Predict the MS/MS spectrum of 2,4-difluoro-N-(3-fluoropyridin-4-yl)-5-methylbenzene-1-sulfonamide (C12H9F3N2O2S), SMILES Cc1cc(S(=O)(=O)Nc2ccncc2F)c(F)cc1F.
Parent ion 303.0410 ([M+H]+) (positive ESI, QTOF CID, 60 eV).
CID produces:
# Mass, rel. int.
77.0390, 2
85.0326, 100
93.0451, 16
95.0295, 10
101.0202, 19
107.0299, 13
111.0360, 4
112.0436, 41
115.0360, 12
127.0360, 32
143.0311, 4
CCS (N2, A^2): 163.2
